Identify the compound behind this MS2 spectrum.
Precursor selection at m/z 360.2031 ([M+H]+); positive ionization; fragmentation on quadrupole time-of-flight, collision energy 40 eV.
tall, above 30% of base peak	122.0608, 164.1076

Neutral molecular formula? C18H25N5O3
Structure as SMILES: Cc1cc(C(=O)N2CC3COCC3(c3nnc(N)o3)C2)c(C)n1C(C)C
